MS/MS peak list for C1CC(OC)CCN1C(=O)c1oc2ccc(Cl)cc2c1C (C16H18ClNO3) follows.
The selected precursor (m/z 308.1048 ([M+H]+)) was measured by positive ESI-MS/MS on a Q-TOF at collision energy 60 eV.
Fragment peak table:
75.024 13
101.039 67
102.047 100
114.047 10
137.016 99
149.016 21
165.011 21
193.006 88
Collision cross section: 172.0
